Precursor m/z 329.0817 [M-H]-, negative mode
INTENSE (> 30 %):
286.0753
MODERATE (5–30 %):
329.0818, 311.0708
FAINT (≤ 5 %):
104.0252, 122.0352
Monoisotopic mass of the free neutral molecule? 330.0884. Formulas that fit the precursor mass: C12H16FN4O4P (-1.0 ppm), C16H15ClN4O2 (+1.9 ppm), C13H25Cl2O3P (-8.7 ppm); 81 CHNOPSFCl formulas within 10 ppm. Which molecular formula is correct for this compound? C16H15ClN4O2. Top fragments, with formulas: 311.0708 C16H12ClN4O-, 286.0753 C15H13ClN3O-, 122.0352 C5H4N3O-, 104.0252 C5H2N3-. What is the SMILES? NC(=O)c1nccnc1C(=O)NCC1(c2ccccc2Cl)CC1. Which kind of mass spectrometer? Bruker timsTOF Pro 2. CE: 20 eV. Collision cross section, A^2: 176.2.
